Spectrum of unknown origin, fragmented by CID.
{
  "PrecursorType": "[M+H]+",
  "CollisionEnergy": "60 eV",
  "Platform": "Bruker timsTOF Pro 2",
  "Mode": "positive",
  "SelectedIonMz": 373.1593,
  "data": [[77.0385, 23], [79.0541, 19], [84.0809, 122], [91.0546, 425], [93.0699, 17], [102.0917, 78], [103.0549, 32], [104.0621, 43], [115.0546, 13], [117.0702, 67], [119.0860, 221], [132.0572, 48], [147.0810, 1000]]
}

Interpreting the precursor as [M+H]+ gives M = 373.1593 - 1.0073, i.e. 372.1520 Da.
A 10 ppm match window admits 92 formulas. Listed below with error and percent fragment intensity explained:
C15H19F3N6O2 -0.4 ppm, 100%
C13H24N8OS2 +1.5 ppm, 100%
C16H24N2O8 -3.3 ppm, 100%
C20H24N2O3S +3.4 ppm, 100%
C12H20N8O6 +3.9 ppm, 100%
Tie-break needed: C20H24N2O3S = C16H24N2O8 on fragment coverage. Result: C20H24N2O3S (+3.4 ppm, RDBE 10).
Fragment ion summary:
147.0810 C10H11O+, loss of C10H14N2O2S
132.0572 C9H8O+, loss of C11H17N2O2S
119.0860 C9H11+, loss of C11H14N2O3S
117.0702 C9H9+, loss of C11H16N2O3S
102.0917 C5H12NO+, loss of C15H13NO2S
91.0546 C7H7+, loss of C13H18N2O3S; benzyl/tropylium
84.0809 C5H10N+, loss of C15H15NO3S; tetrahydropyridinium (piperidine type)
Parts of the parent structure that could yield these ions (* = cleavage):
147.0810 *C(=O)c1ccc(C(C)C)cc1
119.0860 *c1ccc(C(C)C)cc1
117.0702 *c1ccc(C(C)C)cc1
102.0917 *N1CCC(O)CC1
Compound: N-[3-(4-hydroxypiperidine-1-carbonyl)thiophen-2-yl]-4-(propan-2-yl)benzamide. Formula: C20H24N2O3S. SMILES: O=C(Nc1sccc1C(=O)N1CCC(O)CC1)c1ccc(C(C)C)cc1.
